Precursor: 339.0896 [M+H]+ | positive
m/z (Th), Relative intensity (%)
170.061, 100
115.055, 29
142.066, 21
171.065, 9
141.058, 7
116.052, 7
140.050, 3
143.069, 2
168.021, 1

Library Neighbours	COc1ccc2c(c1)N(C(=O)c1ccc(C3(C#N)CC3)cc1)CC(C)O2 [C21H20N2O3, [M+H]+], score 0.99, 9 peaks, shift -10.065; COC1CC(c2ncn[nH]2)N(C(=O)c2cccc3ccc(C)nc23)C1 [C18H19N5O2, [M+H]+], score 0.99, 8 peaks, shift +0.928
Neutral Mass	338.0822
Formula	C19H15ClN2O2
Smiles	N#CC1(c2ccc(C(=O)N3CCOc4ccc(Cl)cc43)cc2)CC1
Instrument	Bruker timsTOF Pro 2
Collision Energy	40 eV
Ccs	179.7
